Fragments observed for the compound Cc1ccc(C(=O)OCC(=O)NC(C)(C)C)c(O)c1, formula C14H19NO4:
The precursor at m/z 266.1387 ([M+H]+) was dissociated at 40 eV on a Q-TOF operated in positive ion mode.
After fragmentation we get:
M/Z	Relative intensity (%)	assignment
77.039	9	C6H5+
79.053	5	C6H7+
107.050	15	C7H7O+
135.044	100	C8H7O2+
136.052	2	C8H8O2+
CCS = 165.1
